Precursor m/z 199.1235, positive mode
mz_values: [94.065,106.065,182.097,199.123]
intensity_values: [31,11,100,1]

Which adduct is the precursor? [M+H]+
Computed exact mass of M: 198.1157
Formulas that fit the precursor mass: C13H14N2 (+2.7 ppm), C10H15FN2O (-3.1 ppm)
Write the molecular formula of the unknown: C13H14N2
Can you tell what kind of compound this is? Amines
Candidate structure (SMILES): c1cccc(CC(N)c2ccccc2)n1
Name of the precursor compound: Lanicemine
Instrument: Orbitrap ID-X
CE: NCE 20%
